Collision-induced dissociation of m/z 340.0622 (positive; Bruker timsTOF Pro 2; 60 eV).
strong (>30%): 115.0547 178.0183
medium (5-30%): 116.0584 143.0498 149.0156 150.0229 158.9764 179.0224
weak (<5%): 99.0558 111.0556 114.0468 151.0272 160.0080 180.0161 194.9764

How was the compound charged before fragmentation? [M+H]+. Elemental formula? C15H15Cl2N3O2. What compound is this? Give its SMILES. c1(C2CC2C(=O)NCCc2nc(C)no2)cccc(Cl)c1Cl.
